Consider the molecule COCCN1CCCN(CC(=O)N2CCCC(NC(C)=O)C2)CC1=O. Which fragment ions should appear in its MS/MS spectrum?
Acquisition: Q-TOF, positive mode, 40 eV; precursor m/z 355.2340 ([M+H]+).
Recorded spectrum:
70.065;19 = C4H8N+,72.081;7 = C4H10N+,80.049;3 = C5H6N+,82.065;3 = C5H8N+,84.045;3 = C4H6NO+,84.080;6 = C5H10N+,86.060;4 = C4H8NO+,96.081;7 = C6H10N+,100.076;7 = C5H10NO+,102.092;100 = C5H12NO+,114.092;60 = C6H12NO+,116.107;2 = C6H14NO+,128.108;2 = C7H14NO+,140.094;3 = C7H12N2O+,143.118;4 = C7H15N2O+,155.118;37 = C8H15N2O+,157.134;34 = C8H17N2O+,185.128;3 = C9H17N2O2+,226.155;23 = C11H20N3O2+,240.171;14 = C12H22N3O2+
